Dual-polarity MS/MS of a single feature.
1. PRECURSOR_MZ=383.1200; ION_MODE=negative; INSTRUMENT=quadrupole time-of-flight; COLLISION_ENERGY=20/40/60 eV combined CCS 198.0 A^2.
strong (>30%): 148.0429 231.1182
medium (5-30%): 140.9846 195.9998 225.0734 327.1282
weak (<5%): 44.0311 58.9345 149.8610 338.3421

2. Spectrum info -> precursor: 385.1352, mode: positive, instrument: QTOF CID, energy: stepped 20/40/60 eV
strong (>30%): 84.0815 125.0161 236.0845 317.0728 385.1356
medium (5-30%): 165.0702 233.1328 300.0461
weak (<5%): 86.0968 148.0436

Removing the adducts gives 384.1273 from 383.1200 as [M-H]-, 384.1279 from 385.1352 as [M+H]+.
Molecular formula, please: C18H25ClN2O3S
Fragment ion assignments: from the [M-H]- precursor, 327.1282 C16H24ClN2OS-, 148.0429 C5H10NO2S-
Report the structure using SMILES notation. O=C(Cc1ccccc1Cl)N1CCCC(S(=O)(=O)NC2CCCC2)C1
